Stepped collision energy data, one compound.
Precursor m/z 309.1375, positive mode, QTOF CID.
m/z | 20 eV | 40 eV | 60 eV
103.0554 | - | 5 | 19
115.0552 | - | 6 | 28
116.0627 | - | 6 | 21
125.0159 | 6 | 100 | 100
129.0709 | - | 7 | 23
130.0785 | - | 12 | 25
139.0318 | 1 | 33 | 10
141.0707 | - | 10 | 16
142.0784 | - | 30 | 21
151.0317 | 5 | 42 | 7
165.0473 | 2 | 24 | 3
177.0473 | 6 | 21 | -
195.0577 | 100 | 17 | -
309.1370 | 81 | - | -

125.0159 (C7H6Cl+) becomes the base peak at high energy, while 195.0577 (C11H12ClO+) holds that role at low energy.
{"adduct": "[M+H]+", "fragments": "195.0577 C11H12ClO+; 177.0473 C11H10Cl+; 165.0473 C10H10Cl+; 151.0317 C9H8Cl+; 142.0784 C11H10+; 141.0707 C11H9+; 139.0318 C8H8Cl+; 130.0785 C10H10+", "formula": "C16H21ClN2O2", "smiles": "NC1CCN(C(=O)C2(c3ccccc3Cl)CCOCC2)C1"}
